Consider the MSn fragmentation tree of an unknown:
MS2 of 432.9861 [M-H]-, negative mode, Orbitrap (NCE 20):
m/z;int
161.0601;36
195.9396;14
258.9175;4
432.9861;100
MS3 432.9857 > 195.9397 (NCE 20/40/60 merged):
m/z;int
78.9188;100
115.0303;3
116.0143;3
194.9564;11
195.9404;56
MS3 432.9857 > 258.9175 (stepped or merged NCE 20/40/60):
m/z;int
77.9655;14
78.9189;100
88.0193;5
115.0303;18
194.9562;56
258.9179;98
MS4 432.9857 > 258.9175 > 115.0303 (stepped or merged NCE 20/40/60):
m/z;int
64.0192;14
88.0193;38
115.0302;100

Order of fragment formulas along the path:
C18H14BrN2O4S- -(C11H10O2)-> C7H4BrN2O2S-
{"formula": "C18H15BrN2O4S", "smiles": "c1c(C)c(C)cc2c1C(C(=O)NS(=O)(=O)c1cc(Br)cc(C#N)c1)CO2"}
